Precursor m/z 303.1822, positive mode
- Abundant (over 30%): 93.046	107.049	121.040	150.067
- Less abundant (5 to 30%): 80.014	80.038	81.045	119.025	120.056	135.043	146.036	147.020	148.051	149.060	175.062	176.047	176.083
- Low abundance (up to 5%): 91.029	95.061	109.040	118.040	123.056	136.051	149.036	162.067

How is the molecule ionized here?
[M+H]+
Formula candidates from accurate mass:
C16H22N4O2 (+2.1 ppm), C15H26O6 (+6.6 ppm), C13H26N4O2S (-9.0 ppm), C11H20F2N8 (-9.8 ppm); 16 CHNOPSFCl formulas within 10 ppm
Which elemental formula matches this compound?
C16H22N4O2
Which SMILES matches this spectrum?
CCC(CC)N(C(=O)c1cnc2ccc(OC)nn12)C1CC1
Name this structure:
N-cyclopropyl-6-methoxy-N-(pentan-3-yl)imidazo[1,2-b]pyridazine-3-carboxamide
Instrument:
Bruker timsTOF Pro 2
Which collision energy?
60 eV
Collision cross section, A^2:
170.4
